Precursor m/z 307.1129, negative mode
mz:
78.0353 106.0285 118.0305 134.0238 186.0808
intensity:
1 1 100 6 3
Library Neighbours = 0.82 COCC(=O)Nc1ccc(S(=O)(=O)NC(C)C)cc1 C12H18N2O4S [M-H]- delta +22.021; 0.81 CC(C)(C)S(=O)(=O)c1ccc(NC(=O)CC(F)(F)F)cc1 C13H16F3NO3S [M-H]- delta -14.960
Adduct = [M-H]-
Formula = C15H20N2O3S
Fragments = 118.0305 C7H4NO-
Smiles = CC(C)(C#N)C(=O)Nc1ccc(S(=O)(=O)C(C)(C)C)cc1
Name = 2-cyano-2,2-dimethyl-N-[4-(2-methylpropane-2-sulfonyl)phenyl]acetamide
Instrument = Bruker timsTOF Pro 2
Collision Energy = 60 eV
Ccs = 178.2
